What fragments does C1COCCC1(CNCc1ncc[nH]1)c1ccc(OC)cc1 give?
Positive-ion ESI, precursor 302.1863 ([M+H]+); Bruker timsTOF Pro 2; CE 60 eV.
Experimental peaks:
<msms>
  <Peak mz="77.0393" intensity="18" ann="C6H5+"/>
  <Peak mz="81.0455" intensity="40" ann="C4H5N2+"/>
  <Peak mz="91.0549" intensity="28" ann="C7H7+"/>
  <Peak mz="115.0548" intensity="26" ann="C9H7+"/>
  <Peak mz="121.0654" intensity="100" ann="C8H9O+"/>
  <Peak mz="127.0546" intensity="17" ann="C10H7+"/>
  <Peak mz="131.0496" intensity="16" ann="C9H7O+"/>
  <Peak mz="144.0574" intensity="31"/>
</msms>
CCS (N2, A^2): 172.5
